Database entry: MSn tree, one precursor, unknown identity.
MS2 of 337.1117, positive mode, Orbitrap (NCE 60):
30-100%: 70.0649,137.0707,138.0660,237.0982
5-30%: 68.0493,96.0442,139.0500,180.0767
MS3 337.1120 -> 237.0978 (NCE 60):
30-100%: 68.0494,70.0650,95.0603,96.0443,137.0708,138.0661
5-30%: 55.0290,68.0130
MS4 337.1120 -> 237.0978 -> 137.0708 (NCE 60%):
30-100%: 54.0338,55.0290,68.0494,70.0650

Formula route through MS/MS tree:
C12H16F3N4O4+ -(C2H3F3O)-> C10H13N4O3+
- Which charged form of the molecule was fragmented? [M+H]+
- What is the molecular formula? C12H15F3N4O4
- Proposed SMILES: Cn1c(=O)cc(N2CCC(NC(=O)OCC(F)(F)F)C2)[nH]c1=O
